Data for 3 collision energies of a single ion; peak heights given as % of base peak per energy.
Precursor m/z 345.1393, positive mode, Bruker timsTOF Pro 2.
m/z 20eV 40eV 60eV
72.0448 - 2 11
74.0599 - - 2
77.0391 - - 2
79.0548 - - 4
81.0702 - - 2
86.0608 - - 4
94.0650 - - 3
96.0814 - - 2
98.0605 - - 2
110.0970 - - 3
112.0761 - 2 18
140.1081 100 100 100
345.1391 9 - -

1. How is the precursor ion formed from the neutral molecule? [M+H]+
2. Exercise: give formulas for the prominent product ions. 140.1081 C8H14NO+, 112.0761 C6H10NO+, 72.0448 C3H6NO+
3. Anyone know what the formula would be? C17H20N4O2S
4. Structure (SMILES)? O=C(Nc1ccccc1)c1nnc(CN2CCOCC23CCC3)s1
